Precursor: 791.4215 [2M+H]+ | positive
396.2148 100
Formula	C20H25N7O2
Instrument	Bruker timsTOF Pro 2
Collision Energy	20 eV
Ccs	275.3
